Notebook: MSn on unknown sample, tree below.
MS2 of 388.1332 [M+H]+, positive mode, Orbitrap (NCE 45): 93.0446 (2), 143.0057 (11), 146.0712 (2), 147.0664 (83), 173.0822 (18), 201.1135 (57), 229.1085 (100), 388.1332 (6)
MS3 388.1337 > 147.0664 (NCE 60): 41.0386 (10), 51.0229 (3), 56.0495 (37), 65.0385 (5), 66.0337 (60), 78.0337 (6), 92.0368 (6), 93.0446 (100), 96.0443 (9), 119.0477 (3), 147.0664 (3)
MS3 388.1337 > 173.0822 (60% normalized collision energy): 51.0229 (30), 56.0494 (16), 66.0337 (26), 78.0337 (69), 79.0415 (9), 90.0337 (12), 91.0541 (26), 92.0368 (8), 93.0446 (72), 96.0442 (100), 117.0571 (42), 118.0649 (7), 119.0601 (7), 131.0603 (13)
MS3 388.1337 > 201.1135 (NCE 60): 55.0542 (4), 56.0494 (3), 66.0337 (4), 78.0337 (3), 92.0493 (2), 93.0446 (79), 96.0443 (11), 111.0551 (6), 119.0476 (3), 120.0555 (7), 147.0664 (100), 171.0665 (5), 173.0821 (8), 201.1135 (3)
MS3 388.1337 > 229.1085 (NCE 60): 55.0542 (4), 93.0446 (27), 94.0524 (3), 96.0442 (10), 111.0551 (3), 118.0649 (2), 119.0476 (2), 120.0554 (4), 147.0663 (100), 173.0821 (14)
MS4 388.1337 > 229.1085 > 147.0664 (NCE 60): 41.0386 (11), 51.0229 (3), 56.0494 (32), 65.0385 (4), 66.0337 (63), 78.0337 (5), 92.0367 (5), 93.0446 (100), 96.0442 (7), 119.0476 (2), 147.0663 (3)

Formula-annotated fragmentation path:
C19H20ClFN5O+ -(C12H13ClFNO)-> C7H7N4+
C19H20ClFN5O+ -(C10H11ClFNO)-> C9H9N4+
C19H20ClFN5O+ -(C8H7ClFNO)-> C11H13N4+
C19H20ClFN5O+ -(C7H7ClFN)-> C12H13N4O+ -(C5H6O)-> C7H7N4+
{"formula": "C19H19ClFN5O", "smiles": "O=C(NCc1ccc(F)c(Cl)c1)C1CCN(c2nnc3ccccn23)CC1", "name": "N-[(3-CHLORO-4-FLUOROPHENYL)METHYL]-1-{[1,2,4]TRIAZOLO[4,3-A]PYRIDIN-3-YL}PIPERIDINE-4-CARBOXAMIDE"}
